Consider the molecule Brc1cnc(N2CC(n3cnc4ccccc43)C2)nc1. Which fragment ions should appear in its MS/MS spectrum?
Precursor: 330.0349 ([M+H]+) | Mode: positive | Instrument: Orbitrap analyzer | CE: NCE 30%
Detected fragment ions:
peak|m/z|Intensity
1|145.076|6
2|174.950|3
3|183.951|18
4|211.982|100
5|330.035|14
